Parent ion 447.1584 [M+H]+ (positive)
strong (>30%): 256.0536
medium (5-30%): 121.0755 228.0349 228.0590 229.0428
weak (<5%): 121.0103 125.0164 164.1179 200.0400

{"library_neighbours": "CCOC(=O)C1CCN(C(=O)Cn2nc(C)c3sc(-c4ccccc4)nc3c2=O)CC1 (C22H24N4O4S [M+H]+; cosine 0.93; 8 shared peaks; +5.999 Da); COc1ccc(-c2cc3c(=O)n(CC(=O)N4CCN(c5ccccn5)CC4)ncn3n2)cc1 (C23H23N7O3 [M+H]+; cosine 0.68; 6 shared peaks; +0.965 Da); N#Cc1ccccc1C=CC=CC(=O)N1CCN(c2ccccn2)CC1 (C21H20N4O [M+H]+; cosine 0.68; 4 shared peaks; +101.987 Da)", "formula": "C23H22N6O2S", "fragments": "256.0536 C13H10N3OS+; 228.0590 C12H10N3S+; 121.0755 C7H9N2+", "name": "7-METHYL-5-{2-OXO-2-[4-(PYRIDIN-2-YL)PIPERAZIN-1-YL]ETHYL}-2-PHENYL-4H,5H-[1,3]THIAZOLO[4,5-D]PYRIDAZIN-4-ONE", "smiles": "c1ccccc1-c1nc2c(=O)n(CC(=O)N3CCN(c4ccccn4)CC3)nc(C)c2s1", "instrument": "Orbitrap ID-X", "collision_energy": "60% (normalized)"}
